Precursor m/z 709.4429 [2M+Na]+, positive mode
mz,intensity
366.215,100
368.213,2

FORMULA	C20H29N3O2
PRECURSOR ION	C40H58N6NaO4+
FRAGMENTS	366.215 C20H29N3NaO2+
INSTRUMENT	Bruker timsTOF Pro 2
COLLISION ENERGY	20 eV
CCS	262.3
